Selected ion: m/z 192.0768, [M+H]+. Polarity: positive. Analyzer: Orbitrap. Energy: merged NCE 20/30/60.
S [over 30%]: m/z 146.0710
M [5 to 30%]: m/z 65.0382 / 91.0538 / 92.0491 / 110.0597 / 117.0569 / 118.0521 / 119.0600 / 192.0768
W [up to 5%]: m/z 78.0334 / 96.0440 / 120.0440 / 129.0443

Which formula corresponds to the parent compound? C9H9N3O2. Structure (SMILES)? Cc1nn(CC(=O)O)c2ncccc12.
